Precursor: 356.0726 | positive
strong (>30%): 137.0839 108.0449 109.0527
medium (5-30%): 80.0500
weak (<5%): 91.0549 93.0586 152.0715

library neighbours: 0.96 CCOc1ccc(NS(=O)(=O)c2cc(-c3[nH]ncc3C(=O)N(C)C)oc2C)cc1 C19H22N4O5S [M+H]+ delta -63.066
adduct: [M+H]+
candidate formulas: C16H16Cl2FN3O (-0.3 ppm), C16H18ClNO4S (+2.3 ppm), C9H17F3NO8P (+2.6 ppm), C14H15ClFN5OS (-4.7 ppm), C9H18ClF3N3O4P (-6.3 ppm); 118 CHNOPSFCl formulas within 10 ppm
formula: C16H18ClNO4S
precursor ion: C16H19ClNO4S+
fragments: 137.0839 C8H11NO+, 109.0527 C6H7NO+, 108.0449 C6H6NO+
smiles: CCOc1ccccc1NS(=O)(=O)c1cc(Cl)ccc1OCC
name: 5-chloro-2-ethoxy-N-(2-ethoxyphenyl)benzene-1-sulfonamide
instrument: Bruker timsTOF Pro 2
collision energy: 40 eV
ccs: 177.2
